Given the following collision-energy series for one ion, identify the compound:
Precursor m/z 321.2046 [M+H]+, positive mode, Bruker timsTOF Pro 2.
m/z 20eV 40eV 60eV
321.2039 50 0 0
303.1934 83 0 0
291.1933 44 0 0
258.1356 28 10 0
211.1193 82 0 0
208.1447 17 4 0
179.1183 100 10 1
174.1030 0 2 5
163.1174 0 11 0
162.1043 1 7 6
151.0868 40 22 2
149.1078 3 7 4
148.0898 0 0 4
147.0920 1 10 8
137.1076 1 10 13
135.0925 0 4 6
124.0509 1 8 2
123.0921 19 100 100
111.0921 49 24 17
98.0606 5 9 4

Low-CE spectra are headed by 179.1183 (C10H15N2O+); high-CE spectra are headed by 123.0921 (C7H11N2+).
Candidate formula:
C15H24N6O2
Inferred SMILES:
Cc1nn(C)c(C)c1C1OCCC1NCc1nc(N(C)C)no1
